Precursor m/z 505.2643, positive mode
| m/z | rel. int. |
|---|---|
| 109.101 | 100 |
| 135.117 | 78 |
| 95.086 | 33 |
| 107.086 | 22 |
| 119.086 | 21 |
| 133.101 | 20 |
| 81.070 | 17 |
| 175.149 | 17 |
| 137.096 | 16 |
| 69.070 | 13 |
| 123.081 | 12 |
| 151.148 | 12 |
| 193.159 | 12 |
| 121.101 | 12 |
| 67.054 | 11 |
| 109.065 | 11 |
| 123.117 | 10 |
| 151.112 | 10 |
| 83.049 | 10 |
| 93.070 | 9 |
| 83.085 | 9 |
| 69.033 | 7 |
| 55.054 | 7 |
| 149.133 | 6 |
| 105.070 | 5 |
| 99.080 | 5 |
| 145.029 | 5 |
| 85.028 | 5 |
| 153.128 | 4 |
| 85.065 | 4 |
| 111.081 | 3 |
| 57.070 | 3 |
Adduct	[M+H]+
Neutral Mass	504.2571
Candidate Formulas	C24H40O11 (-0.1 ppm), C25H39ClF2N2O4 (+0.8 ppm), C29H33F5N2 (+1.3 ppm); 109 CHNOPSFCl formulas within 5 ppm
Formula	C24H40O11
Fragments	135.117 C10H15+, 109.101 C8H13+, 95.086 C7H11+
Instrument	Orbitrap ID-X
Collision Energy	NCE 60%
